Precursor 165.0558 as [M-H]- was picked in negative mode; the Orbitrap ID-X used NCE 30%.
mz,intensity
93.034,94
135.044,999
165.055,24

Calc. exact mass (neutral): 166.0630. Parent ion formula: C9H9O3-. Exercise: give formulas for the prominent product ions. 93.034 C6H5O-. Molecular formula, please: C9H10O3. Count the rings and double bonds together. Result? 5. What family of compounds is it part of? Organooxygen compounds. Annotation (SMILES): O=C(CCO)c1ccc(O)cc1. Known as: 3,4'-Dihydroxypropiophenone.
